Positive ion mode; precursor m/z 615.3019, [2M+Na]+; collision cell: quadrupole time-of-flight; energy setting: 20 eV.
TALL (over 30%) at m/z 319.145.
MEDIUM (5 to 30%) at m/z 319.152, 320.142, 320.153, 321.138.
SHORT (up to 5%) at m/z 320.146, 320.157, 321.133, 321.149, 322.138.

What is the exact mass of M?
296.1558
Molecular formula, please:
C15H24N2O2S
